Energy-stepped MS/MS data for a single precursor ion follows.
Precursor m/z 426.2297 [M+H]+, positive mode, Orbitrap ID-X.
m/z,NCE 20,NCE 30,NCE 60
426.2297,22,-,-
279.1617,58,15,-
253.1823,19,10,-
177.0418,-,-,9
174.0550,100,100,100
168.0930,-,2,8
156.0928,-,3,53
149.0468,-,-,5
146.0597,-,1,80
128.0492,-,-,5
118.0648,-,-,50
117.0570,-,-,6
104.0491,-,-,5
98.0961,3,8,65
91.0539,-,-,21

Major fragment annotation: 279.1617 C14H20FN4O+; 253.1823 C13H22FN4+; 174.0550 C10H8NO2+; 156.0928 C7H11FN3+; 146.0597 C9H8NO+; 118.0648 C8H8N+; 98.0961 C6H12N+
Identify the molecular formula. C23H28FN5O2
SMILES: c1(C(=O)N2CCC(CN(C)c3ncnc(CC)c3F)CC2)[nH]c2ccccc2c1OC
